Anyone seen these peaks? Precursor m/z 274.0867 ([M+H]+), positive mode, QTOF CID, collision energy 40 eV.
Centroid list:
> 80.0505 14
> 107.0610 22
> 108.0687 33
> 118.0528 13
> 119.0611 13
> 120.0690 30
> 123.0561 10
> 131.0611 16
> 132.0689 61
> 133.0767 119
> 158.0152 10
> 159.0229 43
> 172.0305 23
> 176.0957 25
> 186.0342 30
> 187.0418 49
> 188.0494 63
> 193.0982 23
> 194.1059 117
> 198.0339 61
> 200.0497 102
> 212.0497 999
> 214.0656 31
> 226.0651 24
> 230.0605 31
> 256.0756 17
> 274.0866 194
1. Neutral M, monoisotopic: 273.0783
2. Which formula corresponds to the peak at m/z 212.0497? C8H10N3O2S+
3. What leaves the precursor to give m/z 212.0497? C2H6O2
4. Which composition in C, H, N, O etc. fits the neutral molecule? C10H15N3O4S
5. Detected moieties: alcohol; aniline nitrogen; sulfonamide; pyridine
6. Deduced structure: CN(c1ccc(S(N)(=O)=O)cn1)C1COCC1O
7. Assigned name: 6-{[(3R,4S)-4-hydroxyoxolan-3-yl](methyl)amino}pyridine-3-sulfonamide
